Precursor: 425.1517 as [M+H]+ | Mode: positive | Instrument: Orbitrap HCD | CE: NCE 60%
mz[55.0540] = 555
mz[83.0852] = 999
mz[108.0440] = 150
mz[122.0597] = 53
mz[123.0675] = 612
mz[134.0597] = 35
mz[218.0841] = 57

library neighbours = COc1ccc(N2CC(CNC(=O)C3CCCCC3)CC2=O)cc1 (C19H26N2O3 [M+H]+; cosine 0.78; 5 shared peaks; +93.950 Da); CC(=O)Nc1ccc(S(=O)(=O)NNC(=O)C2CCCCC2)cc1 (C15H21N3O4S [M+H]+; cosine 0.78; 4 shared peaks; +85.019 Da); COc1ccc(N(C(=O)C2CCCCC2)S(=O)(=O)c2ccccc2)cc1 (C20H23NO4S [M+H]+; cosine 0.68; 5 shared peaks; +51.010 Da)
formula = C23H24N2O4S
precursor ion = C23H25N2O4S+
fragments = 123.0675 C7H9NO+; 83.0852 C6H11+; 55.0540 C4H7+
rdbe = 13
smiles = COc1ccc(N(C(=O)C2CCCCC2)S(=O)(=O)c2cccc3cccnc23)cc1
